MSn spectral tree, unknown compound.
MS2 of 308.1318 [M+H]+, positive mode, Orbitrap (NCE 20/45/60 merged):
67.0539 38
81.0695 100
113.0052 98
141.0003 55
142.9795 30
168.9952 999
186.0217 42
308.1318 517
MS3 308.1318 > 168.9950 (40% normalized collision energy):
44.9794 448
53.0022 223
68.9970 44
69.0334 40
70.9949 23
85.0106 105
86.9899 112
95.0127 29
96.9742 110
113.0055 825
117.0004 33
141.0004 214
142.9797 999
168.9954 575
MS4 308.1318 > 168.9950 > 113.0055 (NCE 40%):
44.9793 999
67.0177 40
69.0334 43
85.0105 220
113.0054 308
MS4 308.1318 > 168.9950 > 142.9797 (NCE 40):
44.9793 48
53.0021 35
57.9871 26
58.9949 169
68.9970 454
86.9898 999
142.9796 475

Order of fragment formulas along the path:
C16H22NO3S+ -(C9H17N)-> C7H5O3S+ -(C2O2)-> C5H5OS+
C16H22NO3S+ -(C9H17N)-> C7H5O3S+ -(C2H2)-> C5H3O3S+
Suggest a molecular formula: C16H21NO3S. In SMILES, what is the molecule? CC1CC2CCCCC2N1C(=O)c1scc2c1OCCO2.
